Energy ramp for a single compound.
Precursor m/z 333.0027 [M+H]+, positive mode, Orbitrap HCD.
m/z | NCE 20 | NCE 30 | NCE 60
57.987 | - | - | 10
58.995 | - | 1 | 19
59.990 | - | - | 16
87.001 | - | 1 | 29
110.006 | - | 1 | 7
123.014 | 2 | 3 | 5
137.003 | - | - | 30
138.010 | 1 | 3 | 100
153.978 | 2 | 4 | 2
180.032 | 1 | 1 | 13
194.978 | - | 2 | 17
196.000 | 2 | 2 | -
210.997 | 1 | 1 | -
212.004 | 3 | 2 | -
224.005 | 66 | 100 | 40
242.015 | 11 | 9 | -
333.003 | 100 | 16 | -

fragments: 224.005 C9H7ClN3S+, 194.978 C8H4ClN2S+, 180.032 C8H7ClN3+
formula: C14H9ClN4S2
smiles: s1cccc1C1=Nn2c(nnc2-c2ccccc2Cl)SC1
